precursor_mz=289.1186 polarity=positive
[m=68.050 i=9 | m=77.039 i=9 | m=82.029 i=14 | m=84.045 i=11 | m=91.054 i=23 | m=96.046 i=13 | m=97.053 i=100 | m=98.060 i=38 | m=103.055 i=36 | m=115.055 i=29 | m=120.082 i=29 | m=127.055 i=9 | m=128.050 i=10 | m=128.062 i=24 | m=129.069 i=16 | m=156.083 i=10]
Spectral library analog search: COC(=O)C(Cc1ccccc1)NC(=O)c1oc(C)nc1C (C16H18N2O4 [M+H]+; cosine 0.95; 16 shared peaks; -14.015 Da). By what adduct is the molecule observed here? [M+H]+. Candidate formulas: C15H16N2O4 (+1.1 ppm), C10H19F3N2O2S (-2.1 ppm), C16H17FN2S (+5.8 ppm), C9H18F2N2O6 (-6.8 ppm), C11H22ClFO5 (-9.2 ppm); 39 CHNOPSFCl formulas within 10 ppm. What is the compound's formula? C15H16N2O4. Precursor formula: C15H17N2O4+. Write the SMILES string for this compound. Cc1nc(C)c(C(=O)NC(Cc2ccccc2)C(=O)O)o1. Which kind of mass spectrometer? Bruker timsTOF Pro 2. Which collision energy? 60 eV. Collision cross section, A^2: 170.2.
